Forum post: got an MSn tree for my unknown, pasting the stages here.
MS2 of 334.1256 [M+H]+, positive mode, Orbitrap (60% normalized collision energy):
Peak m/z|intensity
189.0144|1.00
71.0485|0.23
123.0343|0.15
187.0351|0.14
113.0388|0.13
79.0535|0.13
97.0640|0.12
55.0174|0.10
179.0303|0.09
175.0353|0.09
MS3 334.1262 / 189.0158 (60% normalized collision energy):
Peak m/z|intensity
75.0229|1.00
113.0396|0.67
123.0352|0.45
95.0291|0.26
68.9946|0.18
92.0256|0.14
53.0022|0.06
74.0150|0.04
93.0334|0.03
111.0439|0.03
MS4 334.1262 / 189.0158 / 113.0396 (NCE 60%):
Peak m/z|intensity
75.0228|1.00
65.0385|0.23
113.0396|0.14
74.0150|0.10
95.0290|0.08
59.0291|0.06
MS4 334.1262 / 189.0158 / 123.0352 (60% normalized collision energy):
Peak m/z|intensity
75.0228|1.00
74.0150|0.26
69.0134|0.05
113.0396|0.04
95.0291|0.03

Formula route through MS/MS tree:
C15H19F3NO4+, minus C7H15NO2 gives C8H4F3O2+
formula	C15H18F3NO4
smiles	COCC(NC(=O)c1ccc(OC(F)(F)F)cc1)C1CCCO1
